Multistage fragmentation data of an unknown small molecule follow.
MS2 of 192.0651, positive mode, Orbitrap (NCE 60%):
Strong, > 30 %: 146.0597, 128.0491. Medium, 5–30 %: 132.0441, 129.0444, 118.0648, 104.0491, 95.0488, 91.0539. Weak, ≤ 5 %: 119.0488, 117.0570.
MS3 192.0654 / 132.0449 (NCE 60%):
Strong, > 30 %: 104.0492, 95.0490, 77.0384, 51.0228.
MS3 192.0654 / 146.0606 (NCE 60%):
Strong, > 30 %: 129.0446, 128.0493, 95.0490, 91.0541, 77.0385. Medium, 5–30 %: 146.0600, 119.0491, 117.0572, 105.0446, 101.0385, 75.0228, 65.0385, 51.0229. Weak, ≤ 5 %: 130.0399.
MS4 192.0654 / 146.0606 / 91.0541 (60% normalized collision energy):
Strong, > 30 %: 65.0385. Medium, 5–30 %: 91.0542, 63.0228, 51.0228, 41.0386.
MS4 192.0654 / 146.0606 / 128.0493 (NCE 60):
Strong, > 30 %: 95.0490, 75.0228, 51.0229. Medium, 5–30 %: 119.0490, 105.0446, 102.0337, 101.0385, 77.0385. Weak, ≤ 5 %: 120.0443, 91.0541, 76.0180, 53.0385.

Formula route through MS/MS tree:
C10H10NO3+, minus C2H4O2 gives C8H6NO+
C10H10NO3+, minus CH2O2 gives C9H8NO+, minus C2HNO gives C7H7+
C10H10NO3+, minus CH2O2 gives C9H8NO+, minus H2O gives C9H6N+
1. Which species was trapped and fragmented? [M+H]+
2. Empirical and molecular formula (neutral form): C10H9NO3
3. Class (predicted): Quinolines and derivatives
4. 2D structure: O=C1CC(C(=O)O)c2ccccc2N1
5. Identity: 2-oxo-1,2,3,4-tetrahydroquinoline-4-carboxylic acid
